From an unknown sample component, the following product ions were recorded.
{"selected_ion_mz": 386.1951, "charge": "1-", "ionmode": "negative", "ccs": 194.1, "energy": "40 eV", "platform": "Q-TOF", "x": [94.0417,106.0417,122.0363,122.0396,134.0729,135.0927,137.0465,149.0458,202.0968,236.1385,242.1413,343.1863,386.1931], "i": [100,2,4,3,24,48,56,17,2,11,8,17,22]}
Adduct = [M-H]-
Fragments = 343.1863 C17H23N6O2-; 137.0465 C5H5N4O-; 135.0927 C8H11N2-; 134.0729 C7H8N3-; 94.0417 C4H4N3-
Formula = C18H25N7O3
Smiles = COCCN1C(=O)CC(CNc2cncc(C(N)=O)n2)C1c1cnn(C)c1C
